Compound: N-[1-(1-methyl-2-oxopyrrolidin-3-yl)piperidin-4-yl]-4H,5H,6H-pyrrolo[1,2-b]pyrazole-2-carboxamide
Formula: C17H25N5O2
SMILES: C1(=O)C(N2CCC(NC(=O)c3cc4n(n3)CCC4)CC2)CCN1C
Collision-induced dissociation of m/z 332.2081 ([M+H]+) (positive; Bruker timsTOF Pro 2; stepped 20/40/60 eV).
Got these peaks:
82.0653 (41), 98.0602 (35), 99.0920 (148), 109.0763 (260), 110.0967 (178), 121.0763 (44), 123.0923 (56), 127.0870 (459), 134.0726 (46), 135.0559 (233), 135.0919 (36), 138.1031 (75), 150.1032 (108), 163.0871 (123), 181.1342 (364), 192.1136 (189), 218.1291 (34), 261.1720 (54), 305.1973 (72), 332.2087 (999)
CCS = 182.8
